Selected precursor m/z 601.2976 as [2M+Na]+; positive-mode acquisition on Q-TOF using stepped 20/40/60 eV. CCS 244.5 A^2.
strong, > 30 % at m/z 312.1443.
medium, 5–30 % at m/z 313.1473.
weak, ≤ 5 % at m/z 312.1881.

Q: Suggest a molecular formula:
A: C14H19N5O2
Q: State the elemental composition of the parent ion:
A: C28H38N10NaO4+
